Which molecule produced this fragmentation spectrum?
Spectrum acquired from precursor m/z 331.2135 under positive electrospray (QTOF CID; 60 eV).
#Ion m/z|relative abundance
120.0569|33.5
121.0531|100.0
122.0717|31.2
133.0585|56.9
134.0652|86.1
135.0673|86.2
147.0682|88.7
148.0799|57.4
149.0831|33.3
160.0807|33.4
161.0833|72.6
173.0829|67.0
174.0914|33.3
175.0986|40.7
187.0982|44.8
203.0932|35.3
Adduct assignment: [M+H]+. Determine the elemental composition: C18H26N4O2. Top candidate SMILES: c1cnc(N2CCOC3(CCC3)C2)c(N2CCOC3(CCC3)C2)n1.
